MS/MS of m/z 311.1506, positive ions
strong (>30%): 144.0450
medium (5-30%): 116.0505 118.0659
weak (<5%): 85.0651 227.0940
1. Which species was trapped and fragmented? [M+H]+
2. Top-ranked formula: C17H18N4O2
3. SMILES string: O=C(Nc1cnn(CC2CCCO2)c1)c1ccc2[nH]ccc2c1
4. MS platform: Bruker timsTOF Pro 2
5. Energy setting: 40 eV
6. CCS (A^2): 181.2
